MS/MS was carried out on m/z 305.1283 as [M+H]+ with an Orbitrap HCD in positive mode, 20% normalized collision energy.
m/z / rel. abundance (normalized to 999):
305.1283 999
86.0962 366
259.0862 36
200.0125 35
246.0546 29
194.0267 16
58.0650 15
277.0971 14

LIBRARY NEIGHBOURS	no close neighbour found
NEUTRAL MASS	304.1205
FORMULA	C11H20N4O4S
NEUTRAL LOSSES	C2H6O (ethanol) to 259.0862
GROUPS	ester; tertiary amine; sulfonamide; pyrazole
SMILES	CCOC(=O)c1cn[nH]c1S(=O)(=O)NCCN(C)CC
